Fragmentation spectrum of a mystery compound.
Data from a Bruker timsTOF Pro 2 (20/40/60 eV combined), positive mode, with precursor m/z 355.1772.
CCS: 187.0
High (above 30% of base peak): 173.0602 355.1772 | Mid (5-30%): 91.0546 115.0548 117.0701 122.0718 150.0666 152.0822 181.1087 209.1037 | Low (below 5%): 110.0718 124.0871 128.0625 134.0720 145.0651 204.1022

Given [M+H]+, one obtains M = 355.1772 - 1.0073 = 354.1699 Da.
Considering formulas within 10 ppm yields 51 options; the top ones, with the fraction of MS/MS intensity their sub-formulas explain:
C12H22N10OS +0.1 ppm, 100%
C16H23FN4O4 -1.2 ppm, 100%
C19H22N4O3 +2.1 ppm, 100%
C14H23ClN8O +4.5 ppm, 100%
C13H23N8O2P +5.0 ppm, 100%
Coverage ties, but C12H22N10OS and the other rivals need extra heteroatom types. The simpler C19H22N4O3 is right (+2.1 ppm; RDBE 11).
Candidate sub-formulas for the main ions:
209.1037 C9H13N4O2+, loss of C10H10O
181.1087 C8H13N4O+, loss of C11H10O2
173.0602 C11H9O2+, loss of C8H14N4O
152.0822 C7H10N3O+, loss of C12H13NO2
150.0666 C7H8N3O+, loss of C12H15NO2
122.0718 C6H8N3+, loss of C13H15NO3
117.0701 C9H9+, loss of C10H14N4O3
115.0548 C9H7+, loss of C10H16N4O3
110.0718 C5H8N3+, loss of C14H15NO3
Interpreted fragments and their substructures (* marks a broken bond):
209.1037 *C(=O)N(C)CC1OCCC1c1ncn[nH]1
181.1087 *N(C)CC1OCCC1c1ncn[nH]1
173.0602 *C(=O)c1oc2c(C)cccc2c1C
152.0822 *CC1OCCC1c1ncn[nH]1
Conclusion: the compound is O1CCC(c2ncn[nH]2)C1CN(C)C(=O)c1oc2c(C)cccc2c1C, formula C19H22N4O3.
